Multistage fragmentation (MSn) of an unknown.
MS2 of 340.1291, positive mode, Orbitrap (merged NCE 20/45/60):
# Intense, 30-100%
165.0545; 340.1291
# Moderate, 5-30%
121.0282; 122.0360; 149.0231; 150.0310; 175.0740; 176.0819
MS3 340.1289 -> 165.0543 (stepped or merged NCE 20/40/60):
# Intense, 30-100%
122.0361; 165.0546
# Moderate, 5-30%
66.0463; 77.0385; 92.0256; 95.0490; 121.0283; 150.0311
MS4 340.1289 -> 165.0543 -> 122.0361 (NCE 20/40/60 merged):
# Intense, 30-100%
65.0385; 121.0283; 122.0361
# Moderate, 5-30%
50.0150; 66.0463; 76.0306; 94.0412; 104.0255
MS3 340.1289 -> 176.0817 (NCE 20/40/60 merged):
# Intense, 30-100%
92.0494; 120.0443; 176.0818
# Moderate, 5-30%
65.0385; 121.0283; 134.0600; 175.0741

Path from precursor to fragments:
C18H18N3O4+ -(C9H9N3O)-> C9H9O3+ -(C2H3O)-> C7H6O2+
C18H18N3O4+ -(C9H8O3)-> C9H10N3O+
{"adduct": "[M+H]+", "formula": "C18H17N3O4", "smiles": "COc1cccc(C(=O)Nc2ccc(-c3nnc(C)o3)cc2)c1OC"}
